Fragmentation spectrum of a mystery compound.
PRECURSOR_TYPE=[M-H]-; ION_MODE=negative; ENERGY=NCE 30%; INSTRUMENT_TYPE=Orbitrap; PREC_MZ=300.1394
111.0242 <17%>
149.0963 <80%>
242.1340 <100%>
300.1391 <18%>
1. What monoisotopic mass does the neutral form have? 301.1478
2. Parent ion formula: C18H19FNO2-
3. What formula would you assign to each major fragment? 242.1340 C16H17FN-, 149.0963 C10H13O-
4. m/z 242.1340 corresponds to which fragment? C16H17FN-
5. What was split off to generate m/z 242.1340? C2H2O2
6. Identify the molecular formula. C18H20FNO2
7. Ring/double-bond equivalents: 9
8. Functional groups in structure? carbamate; benzene ring; aryl fluoride
9. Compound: 4-tert-butylbenzyl 4-fluorophenylcarbamate
10. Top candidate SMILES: CC(C)(C)c1ccc(COC(=O)Nc2ccc(F)cc2)cc1
